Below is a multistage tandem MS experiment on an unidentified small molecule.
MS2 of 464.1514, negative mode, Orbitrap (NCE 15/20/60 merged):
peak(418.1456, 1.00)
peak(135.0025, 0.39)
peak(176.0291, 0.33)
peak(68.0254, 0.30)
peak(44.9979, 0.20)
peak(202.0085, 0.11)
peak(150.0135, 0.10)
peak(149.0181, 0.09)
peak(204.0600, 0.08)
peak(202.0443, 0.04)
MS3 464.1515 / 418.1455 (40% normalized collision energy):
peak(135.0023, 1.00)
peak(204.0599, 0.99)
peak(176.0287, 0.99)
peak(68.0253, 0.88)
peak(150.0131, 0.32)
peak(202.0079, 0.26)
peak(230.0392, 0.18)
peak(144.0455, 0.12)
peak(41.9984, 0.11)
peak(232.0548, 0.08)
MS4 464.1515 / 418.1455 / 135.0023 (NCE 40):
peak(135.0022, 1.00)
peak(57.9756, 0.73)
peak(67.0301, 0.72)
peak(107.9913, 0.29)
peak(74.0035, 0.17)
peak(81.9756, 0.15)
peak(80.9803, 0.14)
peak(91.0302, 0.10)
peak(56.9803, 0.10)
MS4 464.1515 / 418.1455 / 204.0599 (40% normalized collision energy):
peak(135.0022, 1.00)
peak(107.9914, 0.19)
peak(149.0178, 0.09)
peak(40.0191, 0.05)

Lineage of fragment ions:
C22H22N7O3S-, minus CH2O2 gives C21H20N7OS-, minus C15H17N5O gives C6H3N2S-
C22H22N7O3S-, minus CH2O2 gives C21H20N7OS-, minus C11H10N4O gives C10H10N3S-
{"adduct": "[M+HCOO]-", "formula": "C21H21N7OS", "smiles": "O=C(NCc1cccc(Cn2cncn2)c1)C1CCCN1c1ncnc2sccc12"}
